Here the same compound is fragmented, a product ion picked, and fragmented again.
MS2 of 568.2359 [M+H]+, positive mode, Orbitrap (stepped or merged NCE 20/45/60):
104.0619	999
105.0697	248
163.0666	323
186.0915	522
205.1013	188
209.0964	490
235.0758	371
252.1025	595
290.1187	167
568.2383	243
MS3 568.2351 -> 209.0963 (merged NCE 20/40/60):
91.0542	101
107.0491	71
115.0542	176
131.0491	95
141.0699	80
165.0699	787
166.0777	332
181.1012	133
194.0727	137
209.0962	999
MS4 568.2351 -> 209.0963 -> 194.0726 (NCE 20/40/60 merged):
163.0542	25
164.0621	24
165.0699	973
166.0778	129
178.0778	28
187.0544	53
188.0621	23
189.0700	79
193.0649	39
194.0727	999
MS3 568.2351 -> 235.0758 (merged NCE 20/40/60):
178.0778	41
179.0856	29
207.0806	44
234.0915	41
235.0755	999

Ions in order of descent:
C32H31FN5O4+ -(C17H18FN5O3)-> C15H13O+ -(CH3)-> C14H10O+
C32H31FN5O4+ -(C16H20FN5O2)-> C16H11O2+
Formula: C32H30FN5O4
Smiles: N#Cc1ccc(N2CCN(Cc3ccc(COc4cccc5c4CN(C4CCC(=O)NC4=O)C5=O)cc3)CC2)c(F)c1
Name: Mezigdomide
